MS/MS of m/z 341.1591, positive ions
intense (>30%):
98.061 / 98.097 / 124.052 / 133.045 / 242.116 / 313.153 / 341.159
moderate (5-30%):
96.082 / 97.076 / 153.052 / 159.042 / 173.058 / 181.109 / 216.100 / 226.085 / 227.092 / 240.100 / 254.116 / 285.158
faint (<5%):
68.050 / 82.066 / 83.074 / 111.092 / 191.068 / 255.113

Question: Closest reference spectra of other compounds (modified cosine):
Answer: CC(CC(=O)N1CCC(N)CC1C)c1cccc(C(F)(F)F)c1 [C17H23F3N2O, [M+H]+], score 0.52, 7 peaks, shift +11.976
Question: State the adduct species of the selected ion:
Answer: [M+H]+
Question: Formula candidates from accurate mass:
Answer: C13H20F4N4O2 (-1.2 ppm), C16H19F3N4O (+2.1 ppm), C16H22F2N4S (-4.4 ppm), C13H26ClFN4OS (+5.4 ppm), C13H28N2O4S2 (+8.2 ppm); 50 CHNOPSFCl formulas within 10 ppm
Question: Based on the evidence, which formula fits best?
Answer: C16H19F3N4O
Question: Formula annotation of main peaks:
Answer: 216.100 C11H13F3N+, 181.109 C8H13N4O+, 173.058 C9H8F3+, 124.052 C5H6N3O+, 98.061 C5H8NO+
Question: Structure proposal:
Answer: CCN(CCc1ccc(C(F)(F)F)cc1)C(=O)c1nnn(C)c1C
Question: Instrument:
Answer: Bruker timsTOF Pro 2
Question: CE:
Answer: stepped 20/40/60 eV
Question: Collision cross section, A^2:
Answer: 171.3
